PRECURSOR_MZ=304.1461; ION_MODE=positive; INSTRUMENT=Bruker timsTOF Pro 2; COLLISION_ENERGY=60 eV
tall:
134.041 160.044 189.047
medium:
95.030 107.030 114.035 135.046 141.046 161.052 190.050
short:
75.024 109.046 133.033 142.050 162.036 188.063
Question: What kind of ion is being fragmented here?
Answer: [M+H]+
Question: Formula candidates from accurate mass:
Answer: C7H20F2N7O2P (+1.3 ppm), C16H18FN3O2 (+1.7 ppm), C13H22ClF4N (+3.7 ppm); 28 CHNOPSFCl formulas within 10 ppm
Question: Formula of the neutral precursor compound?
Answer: C16H18FN3O2
Question: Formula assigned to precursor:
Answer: C16H19FN3O2+
Question: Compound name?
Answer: 1-(4-fluorophenyl)-N-(3-methyloxan-3-yl)-1H-pyrazole-3-carboxamide
Question: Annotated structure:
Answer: CC1(NC(=O)c2ccn(-c3ccc(F)cc3)n2)CCCOC1
